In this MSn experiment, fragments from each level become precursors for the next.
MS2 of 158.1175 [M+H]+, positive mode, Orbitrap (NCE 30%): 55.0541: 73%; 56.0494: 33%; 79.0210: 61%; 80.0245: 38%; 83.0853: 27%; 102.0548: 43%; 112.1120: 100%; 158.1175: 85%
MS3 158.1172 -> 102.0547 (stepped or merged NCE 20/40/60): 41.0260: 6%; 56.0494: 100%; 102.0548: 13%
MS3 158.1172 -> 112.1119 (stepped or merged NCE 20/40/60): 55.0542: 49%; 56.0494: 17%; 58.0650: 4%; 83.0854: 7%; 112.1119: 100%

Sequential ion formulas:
C8H16NO2+ -(C4H8)-> C4H8NO2+
C8H16NO2+ -(CH2O2)-> C7H14N+
Q: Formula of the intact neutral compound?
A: C8H15NO2
Q: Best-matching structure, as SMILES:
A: CC1CCC(C)N1CC(=O)O
